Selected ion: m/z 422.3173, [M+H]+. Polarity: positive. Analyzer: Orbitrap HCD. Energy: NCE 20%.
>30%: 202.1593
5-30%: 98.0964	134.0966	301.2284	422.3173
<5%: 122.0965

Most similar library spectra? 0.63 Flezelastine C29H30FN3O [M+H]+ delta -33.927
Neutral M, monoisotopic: 421.3093
Top-ranked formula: C27H39N3O
Calculate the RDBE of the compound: 10
Top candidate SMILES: CC(C)c1cccc(C(C)C)c1NC(=O)NCC1(c2ccc(N(C)C)cc2)CCCC1
Assigned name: Nevanimibe
